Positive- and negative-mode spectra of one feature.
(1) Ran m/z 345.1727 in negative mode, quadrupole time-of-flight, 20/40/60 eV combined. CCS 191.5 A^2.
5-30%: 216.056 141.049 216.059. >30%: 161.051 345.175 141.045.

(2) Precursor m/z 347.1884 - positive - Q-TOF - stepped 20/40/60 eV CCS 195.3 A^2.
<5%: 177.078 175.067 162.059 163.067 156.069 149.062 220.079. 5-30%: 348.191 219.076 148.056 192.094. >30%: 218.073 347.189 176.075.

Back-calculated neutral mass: 346.1800 from 345.1727 as [M-H]-, 346.1811 from 347.1884 as [M+H]+.
- Molecular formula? C18H23FN4O2
- Exercise: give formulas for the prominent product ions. from the [M-H]- precursor, 216.059 C11H7FN3O-, 161.051 C9H6FN2-, 141.045 C9H5N2-
- Which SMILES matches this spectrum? COC1CCCCC1NC(=O)NCc1ccc(-n2ccnc2)c(F)c1
